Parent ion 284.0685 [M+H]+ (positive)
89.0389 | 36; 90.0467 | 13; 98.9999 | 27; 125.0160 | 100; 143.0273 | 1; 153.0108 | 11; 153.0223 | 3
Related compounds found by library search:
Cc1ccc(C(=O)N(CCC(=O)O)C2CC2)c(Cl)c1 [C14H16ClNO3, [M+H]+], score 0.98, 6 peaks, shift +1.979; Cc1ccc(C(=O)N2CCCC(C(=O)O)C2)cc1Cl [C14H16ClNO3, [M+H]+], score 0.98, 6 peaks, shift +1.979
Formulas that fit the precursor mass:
C13H14ClNO4 (+0.3 ppm), C15H5N7 (+2.1 ppm), C7H15ClN5O3P (+4.0 ppm), C7H14F4NO4P (+5.5 ppm), C12H11F2N3OS (+7.5 ppm); 37 CHNOPSFCl formulas within 10 ppm
What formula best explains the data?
C13H14ClNO4
Label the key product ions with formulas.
153.0108 C8H6ClO+; 125.0160 C7H6Cl+; 90.0467 C7H6+; 89.0389 C7H5+
Which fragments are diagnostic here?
125.0160 = chlorobenzyl
What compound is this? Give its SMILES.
Cc1ccc(C(=O)N2CCOCC2C(=O)O)cc1Cl
Which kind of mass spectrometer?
Bruker timsTOF Pro 2
Collision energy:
60 eV
CCS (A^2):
162.1
